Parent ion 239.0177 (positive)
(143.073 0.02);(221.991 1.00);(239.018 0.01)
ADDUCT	[M+H]+
FORMULA	C10H11BrN2
NEUTRAL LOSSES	H3N (ammonia) to 221.991
CLASS	Organoheterocyclic compounds > Indoles and derivatives
NP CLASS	Alkaloids / Tryptophan alkaloids
SMILES	NCCc1c[nH]c2cc(Br)ccc12
NAME	2-(6-bromo-1H-indol-3-yl)ethanamine
MAIN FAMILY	Didemnidae
INSTRUMENT	Orbitrap ID-X
COLLISION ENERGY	NCE 15%
